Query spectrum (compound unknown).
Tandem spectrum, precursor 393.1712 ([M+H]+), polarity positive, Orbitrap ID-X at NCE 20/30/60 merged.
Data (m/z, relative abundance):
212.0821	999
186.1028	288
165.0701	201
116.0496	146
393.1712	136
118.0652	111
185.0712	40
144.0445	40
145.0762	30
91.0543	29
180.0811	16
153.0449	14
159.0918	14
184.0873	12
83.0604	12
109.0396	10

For [M+H]+ the neutral molecule weighs 393.1712 - 1.0073 = 392.1639.
Tolerance 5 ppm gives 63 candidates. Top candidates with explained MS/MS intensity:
C25H20N4O +0.5 ppm, 100%
C15H18F2N10O +1.6 ppm, 100%
C17H24N6O3S +2.2 ppm, 100%
C22H21FN4O2 -2.4 ppm, 100%
Tied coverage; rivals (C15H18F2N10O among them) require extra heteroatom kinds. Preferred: C25H20N4O, +0.5 ppm, RDBE 18.
Fragment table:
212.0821 C12H10N3O+, loss of C13H11N
186.1028 C11H12N3+, loss of C14H9NO
165.0701 C13H9+, loss of C12H12N4O
116.0496 C8H6N+, loss of C17H15N3O
Candidate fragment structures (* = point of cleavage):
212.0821 *C(=O)Nc1cnc(C)nc1-c1ccccc1
186.1028 *Nc1cnc(C)nc1-c1ccccc1
165.0701 *C1c2ccccc2-c2ccccc21
State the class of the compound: Fluorenes
On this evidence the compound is TrkA-IN-1 (C25H20N4O), SMILES c1ccc2c(c1)C(NC(=O)Nc1cnc(C)nc1-c1ccccc1)c1ccccc1-2.
